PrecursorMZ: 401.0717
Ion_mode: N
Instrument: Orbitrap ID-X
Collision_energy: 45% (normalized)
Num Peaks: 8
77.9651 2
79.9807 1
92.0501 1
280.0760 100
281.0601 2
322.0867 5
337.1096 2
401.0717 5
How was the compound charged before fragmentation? [M-H]-. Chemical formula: C20H19ClN2O3S. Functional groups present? ketone, sulfonamide, benzene ring, aryl chloride. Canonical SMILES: CCC(=O)c1cc(-c2ccc(Cl)cc2)n(-c2ccc(S(N)(=O)=O)cc2)c1C.
